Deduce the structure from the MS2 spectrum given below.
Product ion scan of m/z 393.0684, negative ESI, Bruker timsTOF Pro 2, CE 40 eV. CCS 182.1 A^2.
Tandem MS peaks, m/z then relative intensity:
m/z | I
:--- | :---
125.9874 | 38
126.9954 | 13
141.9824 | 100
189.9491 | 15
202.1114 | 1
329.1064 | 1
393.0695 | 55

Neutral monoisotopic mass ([M-H]-): 393.0684 + 1.0073 = 394.0757 Da
Elemental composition C18H19ClN2O4S (+0.7 ppm, RDBE 10), picked from 213 formulas within 10 ppm.
Can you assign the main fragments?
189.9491 C6H3ClO3S-, loss of C12H15N2O
126.9954 C6H4ClO-, loss of C12H14N2O3S
Cleavage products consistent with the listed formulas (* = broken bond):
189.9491 *S(=O)(=O)c1cccc(Cl)c1O
126.9954 *c1cccc(Cl)c1O
Taken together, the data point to O=C1CCCCN1Cc1cccc(NS(=O)(=O)c2cccc(Cl)c2O)c1 (C18H19ClN2O4S).
